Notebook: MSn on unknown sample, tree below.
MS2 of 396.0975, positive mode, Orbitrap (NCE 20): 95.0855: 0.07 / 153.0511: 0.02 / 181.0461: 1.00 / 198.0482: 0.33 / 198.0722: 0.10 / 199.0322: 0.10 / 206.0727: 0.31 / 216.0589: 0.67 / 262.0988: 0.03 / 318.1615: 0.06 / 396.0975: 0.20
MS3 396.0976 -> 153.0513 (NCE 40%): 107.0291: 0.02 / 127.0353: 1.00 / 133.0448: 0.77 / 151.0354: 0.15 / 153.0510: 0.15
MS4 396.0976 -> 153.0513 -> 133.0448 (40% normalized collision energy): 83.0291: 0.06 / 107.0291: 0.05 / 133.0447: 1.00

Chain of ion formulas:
C20H18ClF3NO2+ -(C11H11ClFNO2)-> C9H7F2+ -(FH)-> C9H6F+
Question: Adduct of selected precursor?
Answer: [M+H]+
Question: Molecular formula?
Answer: C20H17ClF3NO2
Question: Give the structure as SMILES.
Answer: O=C(NC1CCOC1c1ccc(Cl)c(F)c1)C1CC1c1c(F)cccc1F
